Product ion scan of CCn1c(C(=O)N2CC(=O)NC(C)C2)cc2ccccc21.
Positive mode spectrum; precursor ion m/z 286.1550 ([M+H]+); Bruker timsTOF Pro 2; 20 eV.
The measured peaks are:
113.0713 53 C5H9N2O+
141.0658 9 C6H9N2O2+
172.0763 100 C11H10NO+
229.0981 3 C13H13N2O2+
258.1597 4 C15H20N3O+
286.1558 40 C16H20N3O2+
Ion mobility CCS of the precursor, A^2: 166.8
